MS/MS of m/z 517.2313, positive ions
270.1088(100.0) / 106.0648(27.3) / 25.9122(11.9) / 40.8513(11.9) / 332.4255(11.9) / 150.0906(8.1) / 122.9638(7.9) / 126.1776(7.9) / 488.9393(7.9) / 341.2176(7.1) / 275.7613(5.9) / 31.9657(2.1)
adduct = [2M+Na]+
formula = C14H17NO3
precursor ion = C28H34N2NaO6+
name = N-(2-methylcyclopentyl)-1,3-dioxaindane-5-carboxamide
smiles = CC1CCCC1NC(=O)c1ccc2c(c1)OCO2
instrument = Bruker timsTOF Pro 2
collision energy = 60 eV
ccs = 285.0
